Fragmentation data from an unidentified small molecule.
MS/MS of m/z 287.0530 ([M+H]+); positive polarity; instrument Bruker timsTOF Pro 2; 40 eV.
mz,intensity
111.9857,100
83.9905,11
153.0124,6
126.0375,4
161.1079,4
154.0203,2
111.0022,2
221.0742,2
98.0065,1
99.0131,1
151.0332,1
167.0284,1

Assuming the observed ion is [M+H]+, M is 287.0530 - 1.0073 = 286.0457 Da.
Formula: C11H14N2O3S2, +4.0 ppm, RDBE 6 (one of 54 candidates at 10 ppm).
Fragment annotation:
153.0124 C6H5N2OS+, loss of C5H10O2S
126.0375 C6H8NS+, loss of C5H7NO3S
111.9857 C4H2NOS+, loss of C7H13NO2S
83.9905 C3H2NS+, loss of C8H13NO3S
Match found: C11H14N2O3S2 / C=CCN(C(=O)c1cscn1)C1CCS(=O)(=O)C1
